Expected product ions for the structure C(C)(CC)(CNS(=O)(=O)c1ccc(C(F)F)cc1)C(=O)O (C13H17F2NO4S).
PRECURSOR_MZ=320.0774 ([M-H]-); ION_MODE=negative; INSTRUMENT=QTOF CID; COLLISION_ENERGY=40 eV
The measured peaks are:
102.0351 155
122.0411 971
206.0092 999 C7H6F2NO2S-
Collision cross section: 169.9
